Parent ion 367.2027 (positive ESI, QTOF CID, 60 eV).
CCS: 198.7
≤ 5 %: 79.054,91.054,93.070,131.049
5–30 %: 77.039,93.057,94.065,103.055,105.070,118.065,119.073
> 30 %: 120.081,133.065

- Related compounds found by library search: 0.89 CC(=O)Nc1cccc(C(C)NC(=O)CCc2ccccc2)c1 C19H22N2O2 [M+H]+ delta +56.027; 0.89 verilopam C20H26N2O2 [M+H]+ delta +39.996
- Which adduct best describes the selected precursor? [M+H]+
- What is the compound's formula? C22H26N2O3
- Top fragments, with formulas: 133.065 C9H9O+; 120.081 C8H10N+; 103.055 C8H7+
- Indicative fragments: 91.054 = benzyl/tropylium, 77.039 = phenyl
- Output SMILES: O=C(Cc1ccc2c(c1)CCO2)Nc1ccc(CCN2CCOCC2)cc1
